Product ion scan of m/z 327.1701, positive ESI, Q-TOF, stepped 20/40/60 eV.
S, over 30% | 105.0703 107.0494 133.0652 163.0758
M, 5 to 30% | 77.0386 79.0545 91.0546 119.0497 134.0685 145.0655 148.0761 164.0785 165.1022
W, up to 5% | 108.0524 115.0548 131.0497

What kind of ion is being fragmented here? [M+H]+
Which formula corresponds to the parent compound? C19H22N2O3
Structure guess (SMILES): N(C)C(=O)c1cccc(CNC2c3ccccc3OCC2CO)c1
